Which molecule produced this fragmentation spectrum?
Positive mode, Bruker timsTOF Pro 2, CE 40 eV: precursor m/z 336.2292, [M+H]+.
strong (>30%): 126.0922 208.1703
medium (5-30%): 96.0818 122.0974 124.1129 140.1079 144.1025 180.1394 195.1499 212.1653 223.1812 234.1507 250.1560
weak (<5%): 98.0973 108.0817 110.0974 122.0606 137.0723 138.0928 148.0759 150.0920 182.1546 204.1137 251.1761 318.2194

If [M+H]+ is correct, the neutral compound is 336.2292 - 1.0073 = 335.2219 Da.
We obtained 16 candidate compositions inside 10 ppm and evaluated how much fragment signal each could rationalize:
C11H29N9OS +1.0 ppm, 94%
C18H29N3O3 +3.1 ppm, 100%
C12H30N7O2P +6.2 ppm, 96%
C11H26FN9O2 +7.7 ppm, 95%
The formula C18H29N3O3 best accounts for the observed fragments, at +3.1 ppm and RDBE 6.
Product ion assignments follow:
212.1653 C12H22NO2+, loss of C6H8N2O
208.1703 C13H22NO+, loss of C5H8N2O2
126.0922 C7H12NO+, loss of C11H18N2O2
124.1129 C8H14N+, loss of C10H16N2O3
96.0818 C6H10N+, loss of C12H20N2O3
Hence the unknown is OC1(Cc2nc(C3CC3)no2)CCCN(CCOCC2CCC2)C1, corresponding to C18H29N3O3.
